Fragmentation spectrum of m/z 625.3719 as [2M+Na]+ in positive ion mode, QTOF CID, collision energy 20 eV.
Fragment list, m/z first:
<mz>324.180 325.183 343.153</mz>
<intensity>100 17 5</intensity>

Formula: C16H23N5O
